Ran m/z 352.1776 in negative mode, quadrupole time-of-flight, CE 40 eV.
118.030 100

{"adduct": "[M-H]-", "formula": "C19H23N5O2", "fragments": "118.030 C7H4NO-", "smiles": "c1(C#N)ccccc1OCCN1CC(OC)CC1c1nc(C2CC2)n[nH]1"}
